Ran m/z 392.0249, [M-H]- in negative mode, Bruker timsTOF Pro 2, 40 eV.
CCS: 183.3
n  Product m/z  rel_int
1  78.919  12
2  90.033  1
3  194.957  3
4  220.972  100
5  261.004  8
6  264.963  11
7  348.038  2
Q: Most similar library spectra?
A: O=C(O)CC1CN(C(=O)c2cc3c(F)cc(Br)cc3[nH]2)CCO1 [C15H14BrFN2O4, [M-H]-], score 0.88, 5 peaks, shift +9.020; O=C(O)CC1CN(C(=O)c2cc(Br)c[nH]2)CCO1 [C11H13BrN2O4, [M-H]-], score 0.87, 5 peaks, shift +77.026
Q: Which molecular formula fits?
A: C16H16BrN3O4
Q: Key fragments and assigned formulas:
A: 220.972 C9H6BrN2-; 78.919 Br-
Q: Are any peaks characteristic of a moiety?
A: 78.919 = bromide
Q: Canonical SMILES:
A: O=C(O)CC1CN(C(=O)c2cn(-c3ccc(Br)cc3)cn2)CCO1
